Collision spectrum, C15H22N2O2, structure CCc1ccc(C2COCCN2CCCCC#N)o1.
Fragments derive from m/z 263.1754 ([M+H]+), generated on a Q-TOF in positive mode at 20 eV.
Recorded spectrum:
```text
125.108/100.0 C7H13N2+
263.177/65.0 C15H23N2O2+
123.081/25.7 C8H11O+
153.103/11.4 C8H13N2O+
245.165/6.0 C15H21N2O+
98.084/6.0 C5H10N2+
111.092/4.1 C6H11N2+
123.092/3.5 C7H11N2+
97.076/3.0 C5H9N2+
165.091/2.7 C10H13O2+
141.103/2.4 C7H13N2O+
82.066/2.2 C5H8N+
139.076/2.0 C8H11O2+
```
